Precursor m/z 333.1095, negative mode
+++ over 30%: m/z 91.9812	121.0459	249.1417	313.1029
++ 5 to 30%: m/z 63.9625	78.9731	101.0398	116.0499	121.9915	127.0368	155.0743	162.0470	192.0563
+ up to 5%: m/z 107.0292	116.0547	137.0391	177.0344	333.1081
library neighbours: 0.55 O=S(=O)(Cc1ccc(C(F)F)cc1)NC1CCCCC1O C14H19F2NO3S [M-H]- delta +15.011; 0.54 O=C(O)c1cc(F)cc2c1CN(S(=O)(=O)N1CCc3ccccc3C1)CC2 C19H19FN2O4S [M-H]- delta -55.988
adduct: [M-H]-
candidate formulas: C16H24ClFO2S (-0.5 ppm), C14H20F2N2O3S (+1.5 ppm), C11H24F2N2O3S2 (-8.6 ppm); 77 CHNOPSFCl formulas within 10 ppm
formula: C14H20F2N2O3S
precursor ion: C14H19F2N2O3S-
neutral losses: FH (hydrogen fluoride) to 313.1029
smiles: CN1CCOC(CNS(=O)(=O)Cc2ccc(C(F)F)cc2)C1
name: 1-[4-(difluoromethyl)phenyl]-N-[(4-methylmorpholin-2-yl)methyl]methanesulfonamide
instrument: Bruker timsTOF Pro 2
collision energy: 40 eV
ccs: 179.0
